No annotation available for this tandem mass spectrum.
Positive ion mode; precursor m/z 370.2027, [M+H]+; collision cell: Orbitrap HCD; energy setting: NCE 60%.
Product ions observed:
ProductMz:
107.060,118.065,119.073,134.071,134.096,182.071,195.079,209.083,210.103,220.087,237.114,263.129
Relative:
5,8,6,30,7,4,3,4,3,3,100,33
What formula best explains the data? C23H23N5
Connectivity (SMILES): Cc1ccccc1N1CCN(c2nccn3nc(-c4ccccc4)cc23)CC1
Give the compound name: 1-(2-METHYLPHENYL)-4-{2-PHENYLPYRAZOLO[1,5-A]PYRAZIN-4-YL}PIPERAZINE
